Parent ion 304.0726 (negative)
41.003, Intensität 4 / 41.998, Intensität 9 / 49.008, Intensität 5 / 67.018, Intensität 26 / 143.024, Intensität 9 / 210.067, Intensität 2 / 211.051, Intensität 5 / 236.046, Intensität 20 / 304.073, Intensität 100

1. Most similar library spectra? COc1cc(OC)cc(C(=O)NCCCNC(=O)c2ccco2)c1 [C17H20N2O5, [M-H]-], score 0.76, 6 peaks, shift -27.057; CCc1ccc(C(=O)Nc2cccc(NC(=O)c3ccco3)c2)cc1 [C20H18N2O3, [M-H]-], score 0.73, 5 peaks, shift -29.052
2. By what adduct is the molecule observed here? [M-H]-
3. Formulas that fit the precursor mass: C17H11N3O3 (-0.5 ppm), C9H13ClFN7O2 (-1.5 ppm), C10H8FN9O2 (+4.5 ppm); 27 CHNOPSFCl formulas within 5 ppm
4. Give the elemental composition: C17H11N3O3
5. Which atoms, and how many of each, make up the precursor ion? C17H10N3O3-
6. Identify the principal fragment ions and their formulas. 236.046 C13H6N3O2-; 67.018 C4H3O-; 41.998 CNO-
7. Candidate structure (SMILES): O=C(Nc1cccc(-c2nc3ncccc3o2)c1)c1ccco1
8. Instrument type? Orbitrap ID-X
9. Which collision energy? merged NCE 20/45/60
